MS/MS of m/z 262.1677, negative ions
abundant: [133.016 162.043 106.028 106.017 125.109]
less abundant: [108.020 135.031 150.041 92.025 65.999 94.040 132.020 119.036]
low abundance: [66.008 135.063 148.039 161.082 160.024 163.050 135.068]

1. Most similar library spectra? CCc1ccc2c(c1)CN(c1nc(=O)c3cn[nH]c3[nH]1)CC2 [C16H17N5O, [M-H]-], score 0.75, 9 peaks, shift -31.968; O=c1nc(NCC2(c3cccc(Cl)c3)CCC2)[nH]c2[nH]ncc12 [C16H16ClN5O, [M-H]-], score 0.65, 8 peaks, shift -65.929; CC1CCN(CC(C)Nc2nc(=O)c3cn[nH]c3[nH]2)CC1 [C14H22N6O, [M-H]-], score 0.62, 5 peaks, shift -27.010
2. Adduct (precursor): [M-H]-
3. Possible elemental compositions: C13H21N5O (+1.4 ppm), C10H22FN5O2 (-3.0 ppm), C13H29NS2 (+3.2 ppm), C12H25NO5 (+6.5 ppm); 6 CHNOPSFCl formulas within 10 ppm
4. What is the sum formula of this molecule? C13H21N5O
5. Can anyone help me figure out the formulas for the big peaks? 162.043 C6H4N5O-, 150.041 C5H4N5O-, 135.031 C5H3N4O-, 133.016 C5HN4O-, 119.036 C5H3N4-
6. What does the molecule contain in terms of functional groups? pyrazole; pyrimidine
7. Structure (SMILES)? CCC(CC)CN(CC)c1nc(=O)c2cn[nH]c2[nH]1
8. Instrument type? Bruker timsTOF Pro 2
9. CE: 60 eV
10. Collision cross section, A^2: 167.6
